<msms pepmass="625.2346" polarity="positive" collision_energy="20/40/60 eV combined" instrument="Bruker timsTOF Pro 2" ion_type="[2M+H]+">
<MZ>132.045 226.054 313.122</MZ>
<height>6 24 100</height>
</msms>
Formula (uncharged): C14H20N2O4S
Precursor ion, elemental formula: C28H41N4O8S2+
Can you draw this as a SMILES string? CCS(=O)(=O)NCc1ccc(C(=O)N2CC(C)(O)C2)cc1
